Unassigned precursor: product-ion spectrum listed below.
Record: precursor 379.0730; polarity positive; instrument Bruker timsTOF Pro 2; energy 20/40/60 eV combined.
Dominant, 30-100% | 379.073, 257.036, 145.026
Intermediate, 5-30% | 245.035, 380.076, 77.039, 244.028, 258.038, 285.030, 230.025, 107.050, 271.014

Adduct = [M+H]+
Formula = C18H13F3N2O2S
Smiles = O=C(COc1ccccc1)Nc1ncc(Cc2ccc(F)c(F)c2F)s1
